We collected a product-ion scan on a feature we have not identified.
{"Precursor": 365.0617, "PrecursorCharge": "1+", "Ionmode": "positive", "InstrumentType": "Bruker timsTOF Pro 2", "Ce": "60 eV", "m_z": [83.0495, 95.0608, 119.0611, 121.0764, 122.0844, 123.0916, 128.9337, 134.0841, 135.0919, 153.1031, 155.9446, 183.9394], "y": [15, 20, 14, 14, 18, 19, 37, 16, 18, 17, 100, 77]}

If [M+H]+ is correct, the neutral compound is 365.0617 - 1.0073 = 364.0544 Da.
The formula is C15H17BrN4O2 (+2.6 ppm, RDBE 9).
Major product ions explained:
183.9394 C6H3BrNO+, loss of C9H15N3O
155.9446 C5H3BrN+, loss of C10H15N3O2
135.0919 C8H11N2+, loss of C7H7BrN2O2
123.0916 C7H11N2+, loss of C8H7BrN2O2
95.0608 C5H7N2+, loss of C10H11BrN2O2
Substructures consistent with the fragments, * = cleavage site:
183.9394 *C(=O)c1ccncc1Br
155.9446 *c1ccncc1Br
95.0608 *C(*)c1ccnn1C
We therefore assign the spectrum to Cn1nccc1C1OCCC1CNC(=O)c1ccncc1Br, a compound of formula C15H17BrN4O2.
